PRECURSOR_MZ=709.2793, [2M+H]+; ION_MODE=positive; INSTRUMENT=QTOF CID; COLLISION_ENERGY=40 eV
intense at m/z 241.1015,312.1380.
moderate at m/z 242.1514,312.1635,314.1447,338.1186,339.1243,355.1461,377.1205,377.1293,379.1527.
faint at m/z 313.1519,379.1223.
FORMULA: C15H22N4O4S
SMILES: CC(NC(N)=O)C(=O)N1CCc2c(cccc2S(=O)(=O)N(C)C)C1
